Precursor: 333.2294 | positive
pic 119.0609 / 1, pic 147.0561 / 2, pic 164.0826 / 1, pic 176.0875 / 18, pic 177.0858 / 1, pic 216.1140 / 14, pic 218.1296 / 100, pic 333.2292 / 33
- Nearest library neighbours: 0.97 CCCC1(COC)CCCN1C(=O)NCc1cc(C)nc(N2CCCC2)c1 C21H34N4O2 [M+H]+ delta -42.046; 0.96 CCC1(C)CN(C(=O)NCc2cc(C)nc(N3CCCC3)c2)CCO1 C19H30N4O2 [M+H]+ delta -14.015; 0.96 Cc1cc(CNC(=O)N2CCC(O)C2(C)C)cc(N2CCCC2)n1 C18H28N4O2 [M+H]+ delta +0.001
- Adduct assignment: [M+H]+
- Anyone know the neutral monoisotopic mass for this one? 332.2212
- Candidate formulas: C15H29FN4O3 (-0.7 ppm), C18H28N4O2 (+2.7 ppm), C17H33ClN2O2 (-2.8 ppm), C13H28F4N4O (+6.6 ppm), C11H25FN10O (+7.3 ppm); 14 CHNOPSFCl formulas within 10 ppm
- Give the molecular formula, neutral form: C18H28N4O2
- Which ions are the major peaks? 218.1296 C12H16N3O+; 216.1140 C12H14N3O+
- Unsaturation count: 7
- Output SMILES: Cc1cc(CNC(=O)N2CCCC2(C)CO)cc(N2CCCC2)n1
- Instrument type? Bruker timsTOF Pro 2
- Which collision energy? stepped 20/40/60 eV
- CCS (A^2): 186.2
